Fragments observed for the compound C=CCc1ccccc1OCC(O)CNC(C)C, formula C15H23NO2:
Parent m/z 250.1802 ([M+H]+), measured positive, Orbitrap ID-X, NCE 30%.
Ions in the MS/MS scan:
**tall** 56.0494	72.0806	74.0599	98.0963	116.1069	173.0961	250.1799
**medium** 147.0803
